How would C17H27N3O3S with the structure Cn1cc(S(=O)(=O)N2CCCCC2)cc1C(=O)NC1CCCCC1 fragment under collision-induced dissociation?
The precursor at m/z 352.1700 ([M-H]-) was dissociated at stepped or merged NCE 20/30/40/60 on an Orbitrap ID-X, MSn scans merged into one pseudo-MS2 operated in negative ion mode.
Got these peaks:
(63.9620 17)(O2S-) (64.9694 3)(HO2S-) (67.0293 7) (77.9651 2)(NO2S-) (80.0502 18)(C5H6N-) (138.9959 4)(C5H3N2OS-)
(141.9954 10)(C5H4NO2S-) (143.0036 3)(C5H5NO2S-) (144.0118 100)(C5H6NO2S-) (148.0424 4)(C5H10NO2S-) (159.0226 10)(C5H7N2O2S-) (227.0843 33)(C10H15N2O2S-)
(352.1675 11)(C17H26N3O3S-)
